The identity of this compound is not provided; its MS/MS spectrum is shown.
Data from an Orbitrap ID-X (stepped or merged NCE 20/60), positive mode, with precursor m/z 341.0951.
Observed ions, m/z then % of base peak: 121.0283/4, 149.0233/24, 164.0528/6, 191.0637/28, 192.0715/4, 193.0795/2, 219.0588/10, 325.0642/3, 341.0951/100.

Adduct [M+H]+ -> M = 341.0951 - 1.0073 = 340.0878 Da
48 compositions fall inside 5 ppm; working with C18H16N2O3S (-1.0 ppm; RDBE 12).
Working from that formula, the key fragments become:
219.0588 C11H11N2OS+, loss of C7H6O2
192.0715 C10H12N2S+, loss of C8H5O3
191.0637 C10H11N2S+, loss of C8H6O3
149.0233 C8H5O3+, loss of C10H12N2S
121.0283 C7H5O2+, loss of C11H12N2OS
Annotation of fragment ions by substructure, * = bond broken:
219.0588 *C(=O)c1sc2nc(C)c(C)c(C)c2c1N
192.0715 *c1sc2nc(C)c(C)c(C)c2c1N
191.0637 *c1sc2nc(C)c(C)c(C)c2c1N
149.0233 *C(=O)c1ccc2c(c1)OCO2
Verdict: (3-amino-4,5,6-trimethylthieno[2,3-b]pyridin-2-yl)(1,3-benzodioxol-5-yl)methanone, formula C18H16N2O3S, SMILES Cc1nc2sc(C(=O)c3ccc4c(c3)OCO4)c(N)c2c(C)c1C.
